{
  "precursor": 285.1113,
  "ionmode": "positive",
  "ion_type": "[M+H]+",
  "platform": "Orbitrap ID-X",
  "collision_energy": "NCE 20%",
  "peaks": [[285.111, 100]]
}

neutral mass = 284.1040
formula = C12H17ClN4O2
rdbe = 6
smiles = Clc1cc(N2CCOCC2)nc(N2CCOCC2)n1
